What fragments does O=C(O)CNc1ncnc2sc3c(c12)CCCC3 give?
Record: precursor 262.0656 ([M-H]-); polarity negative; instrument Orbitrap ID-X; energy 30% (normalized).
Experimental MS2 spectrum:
high (> 30 %): 218.075 [C11H12N3S-]. mid (5–30 %): 189.048 [C10H9N2S-]	216.059 [C11H10N3S-]	262.065 [C12H12N3O2S-]. low (≤ 5 %): 56.980	160.022 [C9H6NS-]	190.044 [C9H8N3S-]	191.064 [C10H11N2S-]	203.028 [C10H7N2OS-]	205.043.
